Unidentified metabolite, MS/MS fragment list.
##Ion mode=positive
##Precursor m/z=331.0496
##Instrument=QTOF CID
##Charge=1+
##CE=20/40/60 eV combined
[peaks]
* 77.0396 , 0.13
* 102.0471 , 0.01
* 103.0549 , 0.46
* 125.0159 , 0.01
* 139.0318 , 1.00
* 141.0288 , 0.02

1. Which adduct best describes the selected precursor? [M+H]+
2. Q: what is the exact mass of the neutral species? 330.0417
3. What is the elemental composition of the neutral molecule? C11H14ClF3N2O2S
4. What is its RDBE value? 4
5. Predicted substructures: sulfonamide; benzene ring; trifluoromethyl; aryl chloride
6. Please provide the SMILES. CN(CCc1ccc(Cl)cc1)S(=O)(=O)NCC(F)(F)F
